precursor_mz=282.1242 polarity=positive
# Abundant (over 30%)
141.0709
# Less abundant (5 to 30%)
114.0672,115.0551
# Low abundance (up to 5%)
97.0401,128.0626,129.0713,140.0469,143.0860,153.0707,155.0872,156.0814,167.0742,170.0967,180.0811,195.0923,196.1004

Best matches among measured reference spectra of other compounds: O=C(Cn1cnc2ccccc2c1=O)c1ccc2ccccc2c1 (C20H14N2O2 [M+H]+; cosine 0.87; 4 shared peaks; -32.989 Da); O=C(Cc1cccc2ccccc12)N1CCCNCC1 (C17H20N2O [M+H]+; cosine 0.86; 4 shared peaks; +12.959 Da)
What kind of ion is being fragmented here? [M+H]+
Neutral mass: 281.1164
Formula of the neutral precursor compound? C16H15N3O2
Structure, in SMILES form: CNC(=O)Cc1noc(Cc2ccc3ccccc3c2)n1
Which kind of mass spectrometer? Bruker timsTOF Pro 2
Collision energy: 40 eV
CCS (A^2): 167.3
